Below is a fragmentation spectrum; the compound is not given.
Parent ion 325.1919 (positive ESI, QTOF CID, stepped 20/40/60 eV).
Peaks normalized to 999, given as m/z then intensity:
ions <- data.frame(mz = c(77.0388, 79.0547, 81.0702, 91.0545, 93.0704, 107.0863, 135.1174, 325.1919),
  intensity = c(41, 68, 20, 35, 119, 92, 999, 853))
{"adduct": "[M+H]+", "neutral_mass": "324.1838", "precursor_ion": "C20H25N2O2+", "formula": "C20H24N2O2", "groups": "amide, lactam, benzene ring", "smiles": "O=C1CCc2cc(C(=O)NC34CC5CC(CC(C5)C3)C4)ccc2N1"}
